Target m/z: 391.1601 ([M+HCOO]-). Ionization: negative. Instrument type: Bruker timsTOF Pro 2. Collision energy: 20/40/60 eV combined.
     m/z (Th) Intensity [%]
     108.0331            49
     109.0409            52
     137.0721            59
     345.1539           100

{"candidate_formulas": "C15H21F3N4O2 (+0.7 ppm), C16H30Cl2F2O (-6.6 ppm), C15H26F4O2S (+8.5 ppm); 57 CHNOPSFCl formulas within 10 ppm", "formula": "C15H21F3N4O2", "precursor_ion": "C16H22F3N4O4-", "fragments": "345.1539 C15H20F3N4O2-; 137.0721 C7H9N2O-; 109.0409 C5H5N2O-", "smiles": "CCOc1ncccc1NC(=O)NCC1CCN(CC(F)(F)F)C1"}
